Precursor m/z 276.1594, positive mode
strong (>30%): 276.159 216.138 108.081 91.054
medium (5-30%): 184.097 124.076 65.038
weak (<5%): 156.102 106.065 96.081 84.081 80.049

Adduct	[M+H]+
Neutral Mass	275.1521
Candidate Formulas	C16H21NO3 (-0.1 ppm), C14H23F2NS (+0.7 ppm), C9H21N7OS (-2.6 ppm), C13H22FNO4 (-4.2 ppm); 7 CHNOPSFCl formulas within 5 ppm
Formula	C16H21NO3
Fragments	216.138 C14H18NO+, 108.081 C7H10N+, 91.054 C7H7+
Diagnostic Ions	91.054 = benzyl/tropylium
Groups	ester, methoxy, tertiary amine, benzene ring, pyrrolidine
Smiles	COC(=O)C12CCCN1CC(OCc1ccccc1)C2
Instrument	Orbitrap ID-X, MSn scans merged into one pseudo-MS2
Collision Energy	NCE 20/30/40/45/60 merged
